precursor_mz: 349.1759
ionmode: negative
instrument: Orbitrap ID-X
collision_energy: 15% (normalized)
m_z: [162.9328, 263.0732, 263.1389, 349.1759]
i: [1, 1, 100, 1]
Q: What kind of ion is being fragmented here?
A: [M-H]-
Q: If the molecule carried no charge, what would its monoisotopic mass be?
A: 350.1842
Q: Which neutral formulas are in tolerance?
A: C12H27N6O4P (+0.1 ppm), C18H29ClF2O2 (+2.2 ppm), C17H29F2O3P (+2.7 ppm), C18H26N2O5 (-2.8 ppm), C22H26N2S (+4.3 ppm); 20 CHNOPSFCl formulas within 5 ppm
Q: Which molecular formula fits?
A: C18H26N2O5
Q: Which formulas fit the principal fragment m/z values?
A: 263.1389 C14H19N2O3-
Q: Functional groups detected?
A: ester; amide; methoxy; benzene ring
Q: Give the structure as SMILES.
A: c1cc(C(=O)NC(CC(C)C)C(=O)NCCC(=O)OC)ccc1OC
